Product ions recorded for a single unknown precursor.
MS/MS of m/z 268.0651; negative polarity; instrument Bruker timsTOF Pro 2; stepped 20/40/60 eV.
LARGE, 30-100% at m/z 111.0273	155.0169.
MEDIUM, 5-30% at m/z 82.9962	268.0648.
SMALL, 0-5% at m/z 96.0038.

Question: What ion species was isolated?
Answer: [M-H]-
Question: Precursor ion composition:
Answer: C12H14NO4S-
Question: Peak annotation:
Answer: 111.0273 C6H7S-; 82.9962 C4H3S-
Question: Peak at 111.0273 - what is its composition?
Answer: C6H7S-
Question: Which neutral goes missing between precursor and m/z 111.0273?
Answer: C6H7NO4
Question: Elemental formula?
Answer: C12H15NO4S
Question: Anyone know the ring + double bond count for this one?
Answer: 6
Question: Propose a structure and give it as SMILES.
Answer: CCc1ccsc1C(=O)N1CCOCC1C(=O)O
